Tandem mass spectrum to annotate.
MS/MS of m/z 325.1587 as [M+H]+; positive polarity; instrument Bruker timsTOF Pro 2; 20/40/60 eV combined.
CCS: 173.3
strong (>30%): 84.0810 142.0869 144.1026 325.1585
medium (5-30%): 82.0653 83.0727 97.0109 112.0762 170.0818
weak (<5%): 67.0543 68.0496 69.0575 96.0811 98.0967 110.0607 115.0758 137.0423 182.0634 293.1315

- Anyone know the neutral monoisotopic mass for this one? 324.1508
- What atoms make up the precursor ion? C16H25N2O3S+
- Which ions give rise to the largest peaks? 144.1026 C7H14NO2+; 142.0869 C7H12NO2+; 112.0762 C6H10NO+; 97.0109 C5H5S+; 84.0810 C5H10N+
- Give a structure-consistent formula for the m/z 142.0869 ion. C7H12NO2+
- Neutral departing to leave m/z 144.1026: C9H11NOS
- What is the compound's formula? C16H24N2O3S
- DBE: 6
- What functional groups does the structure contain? ester; methoxy; urea; pyrrolidine; thiophene
- Molecular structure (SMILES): COC(=O)C1(C)CCN(C(=O)NCC(C)Cc2cccs2)C1
- Compound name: methyl 3-methyl-1-{[2-methyl-3-(thiophen-2-yl)propyl]carbamoyl}pyrrolidine-3-carboxylate
